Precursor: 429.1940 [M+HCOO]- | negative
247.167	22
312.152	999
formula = C21H25FN4O2
precursor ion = C22H26FN4O4-
fragments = 312.152 C18H19FN3O-
rdbe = 11
groups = amide; tertiary amine; urea; benzene ring; piperazine; aryl fluoride
smiles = CCNC(=O)N1CCN(C(C(=O)Nc2ccc(F)cc2)c2ccccc2)CC1
instrument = Bruker timsTOF Pro 2
collision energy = 40 eV
ccs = 286.4
